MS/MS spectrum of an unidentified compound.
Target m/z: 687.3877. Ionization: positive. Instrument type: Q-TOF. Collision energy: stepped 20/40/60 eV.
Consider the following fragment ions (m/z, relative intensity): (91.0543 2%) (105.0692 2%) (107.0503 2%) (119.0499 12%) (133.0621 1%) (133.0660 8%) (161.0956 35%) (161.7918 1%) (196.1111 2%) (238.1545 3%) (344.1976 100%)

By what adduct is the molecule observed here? [2M+H]+. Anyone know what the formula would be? C19H25N3O3. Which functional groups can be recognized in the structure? secondary amine; benzene ring. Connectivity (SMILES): Cc1noc(C2CCC(CNCc3ccccc3OCC3CC3)O2)n1.
